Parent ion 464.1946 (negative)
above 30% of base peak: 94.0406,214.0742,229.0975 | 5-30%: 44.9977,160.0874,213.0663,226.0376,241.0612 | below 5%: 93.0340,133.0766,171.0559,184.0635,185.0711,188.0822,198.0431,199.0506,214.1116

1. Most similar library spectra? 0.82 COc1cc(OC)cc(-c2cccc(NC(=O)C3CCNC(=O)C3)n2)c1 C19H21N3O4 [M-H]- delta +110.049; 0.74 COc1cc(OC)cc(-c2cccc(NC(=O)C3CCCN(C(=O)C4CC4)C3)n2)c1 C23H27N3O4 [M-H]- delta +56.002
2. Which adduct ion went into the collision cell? [M+HCOO]-
3. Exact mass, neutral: 419.1957
4. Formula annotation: C23H25N5O3
5. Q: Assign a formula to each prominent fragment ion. 241.0612 C13H9N2O3-, 229.0975 C13H13N2O2-, 94.0406 C4H4N3-
6. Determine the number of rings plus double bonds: 14
7. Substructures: amide, methoxy, benzene ring, pyridine, piperidine
8. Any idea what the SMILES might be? COc1cc(OC)cc(-c2cccc(NC(=O)C3CCN(c4cnccn4)CC3)n2)c1
9. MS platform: Orbitrap ID-X
10. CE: NCE 60
